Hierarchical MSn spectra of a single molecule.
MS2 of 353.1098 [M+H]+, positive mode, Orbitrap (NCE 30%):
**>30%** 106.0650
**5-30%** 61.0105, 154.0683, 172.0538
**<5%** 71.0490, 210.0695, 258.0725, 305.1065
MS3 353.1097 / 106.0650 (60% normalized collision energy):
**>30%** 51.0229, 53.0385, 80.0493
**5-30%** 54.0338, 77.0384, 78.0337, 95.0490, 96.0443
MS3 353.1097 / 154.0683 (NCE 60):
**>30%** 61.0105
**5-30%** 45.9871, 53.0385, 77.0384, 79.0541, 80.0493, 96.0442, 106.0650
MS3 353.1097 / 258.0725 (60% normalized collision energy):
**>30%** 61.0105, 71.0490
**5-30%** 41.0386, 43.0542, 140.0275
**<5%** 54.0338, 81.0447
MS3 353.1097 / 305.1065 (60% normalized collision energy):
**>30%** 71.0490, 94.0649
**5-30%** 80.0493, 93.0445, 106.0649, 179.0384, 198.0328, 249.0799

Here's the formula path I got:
C15H21N4O2S2+, minus C8H13N3O2S2 gives C7H8N+
C15H21N4O2S2+, minus C7H9N3O2S gives C8H12NS+
C15H21N4O2S2+, minus C5H5NO gives C10H16N3OS2+
C15H21N4O2S2+, minus CH4S gives C14H17N4O2S+
{"formula": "C15H20N4O2S2", "smiles": "CSCCC(C(=O)Nc1nnc(C2CCCO2)s1)n1cccc1"}
